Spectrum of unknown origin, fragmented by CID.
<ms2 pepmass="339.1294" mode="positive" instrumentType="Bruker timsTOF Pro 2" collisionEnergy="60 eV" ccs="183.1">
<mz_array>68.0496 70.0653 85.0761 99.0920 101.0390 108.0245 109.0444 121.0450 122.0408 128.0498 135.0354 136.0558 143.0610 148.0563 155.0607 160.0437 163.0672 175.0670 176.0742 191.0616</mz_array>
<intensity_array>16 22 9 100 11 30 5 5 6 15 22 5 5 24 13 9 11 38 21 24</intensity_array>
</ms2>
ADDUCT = [M+H]+
NEUTRAL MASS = 338.1213
PRECURSOR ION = C15H20FN4O2S+
FRAGMENTS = 175.0670 C10H8FN2+, 99.0920 C5H11N2+, 70.0653 C4H8N+
DIAGNOSTIC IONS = 109.0444 = fluorobenzyl
FORMULA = C15H19FN4O2S
RDBE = 8
SMILES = n1cc(C)cn1-c1ccc(S(=O)(=O)N2CCCNCC2)cc1F
